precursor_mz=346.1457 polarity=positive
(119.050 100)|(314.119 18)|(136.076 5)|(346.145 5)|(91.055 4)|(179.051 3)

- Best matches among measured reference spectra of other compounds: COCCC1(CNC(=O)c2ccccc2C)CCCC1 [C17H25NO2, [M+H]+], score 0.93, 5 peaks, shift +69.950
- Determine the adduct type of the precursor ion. [M+H]+
- Which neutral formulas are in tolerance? C19H20FNO4 (+2.3 ppm), C11H24FN3O6S (+4.2 ppm), C12H29ClN3O2PS (-6.5 ppm); 61 CHNOPSFCl formulas within 10 ppm
- Write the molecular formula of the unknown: C19H20FNO4
- Which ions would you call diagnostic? 91.055 = benzyl/tropylium
- How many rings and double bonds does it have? 10
- In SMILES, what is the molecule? COC(=O)C(CNC(=O)c1ccccc1C)Cc1ccc(O)c(F)c1
- MS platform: Bruker timsTOF Pro 2
- CE: 20 eV
- CCS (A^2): 175.2
